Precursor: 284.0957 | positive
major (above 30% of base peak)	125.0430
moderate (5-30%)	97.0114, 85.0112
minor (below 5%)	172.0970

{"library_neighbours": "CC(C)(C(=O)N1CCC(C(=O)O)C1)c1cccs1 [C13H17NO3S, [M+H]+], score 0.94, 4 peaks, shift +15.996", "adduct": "[M+H]+", "neutral_mass": "283.0878", "formula": "C13H17NO4S", "groups": "carboxylic acid, amide, morpholine, thiophene", "smiles": "CC(C)(C(=O)N1CCOC(C(=O)O)C1)c1cccs1", "instrument": "Bruker timsTOF Pro 2", "collision_energy": "40 eV", "ccs": "157.1"}
